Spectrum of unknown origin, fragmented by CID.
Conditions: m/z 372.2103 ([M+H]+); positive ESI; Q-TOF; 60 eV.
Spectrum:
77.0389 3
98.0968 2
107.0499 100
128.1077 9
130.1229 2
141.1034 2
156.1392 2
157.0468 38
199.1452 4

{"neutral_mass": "371.2020", "fragments": "199.1452 C10H19N2O2+, 157.0468 C8H7F2O+, 128.1077 C7H14NO+", "formula": "C18H27F2N3O3", "rdbe": "6", "groups": "tertiary amine, urea, benzene ring, morpholine", "smiles": "CC1CN(CCCNC(=O)NCc2ccc(OC(F)F)cc2)CC(C)O1", "name": "1-{[4-(difluoromethoxy)phenyl]methyl}-3-[3-(2,6-dimethylmorpholin-4-yl)propyl]urea"}
